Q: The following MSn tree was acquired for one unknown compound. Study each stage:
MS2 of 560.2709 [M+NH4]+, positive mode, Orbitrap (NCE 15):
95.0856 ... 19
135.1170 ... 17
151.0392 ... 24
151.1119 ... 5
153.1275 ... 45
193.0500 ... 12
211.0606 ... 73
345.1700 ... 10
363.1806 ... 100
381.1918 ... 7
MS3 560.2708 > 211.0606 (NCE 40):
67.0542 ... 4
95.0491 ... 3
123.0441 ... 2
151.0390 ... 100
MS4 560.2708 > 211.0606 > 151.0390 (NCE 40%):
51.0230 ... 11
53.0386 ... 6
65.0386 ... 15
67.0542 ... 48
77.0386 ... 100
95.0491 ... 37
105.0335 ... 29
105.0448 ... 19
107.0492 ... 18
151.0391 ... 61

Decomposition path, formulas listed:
C26H42NO12+ -(C16H31NO7)-> C10H11O5+ -(C2H4O2)-> C8H7O3+
- Deduce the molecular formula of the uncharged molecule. C26H38O12
- Molecule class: Organooxygen compounds / Carbohydrates and carbohydrate conjugates
- Anyone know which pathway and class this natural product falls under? Terpenoids / Monoterpenoids / Secoiridoid monoterpenoids
- Proposed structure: CC=C1C(OC2OC(CO)C(O)C(O)C2O)OC=C2C(=O)OC3CC(C(C)CO)C(COC(=O)CC21)C3C
- Name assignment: Jasminin
